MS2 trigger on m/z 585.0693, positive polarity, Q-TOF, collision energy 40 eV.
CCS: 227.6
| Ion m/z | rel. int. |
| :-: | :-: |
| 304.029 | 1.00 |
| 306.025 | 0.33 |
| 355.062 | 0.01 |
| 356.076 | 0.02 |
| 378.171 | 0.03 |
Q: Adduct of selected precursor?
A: [2M+Na]+
Q: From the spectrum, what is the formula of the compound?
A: C12H12ClN3OS
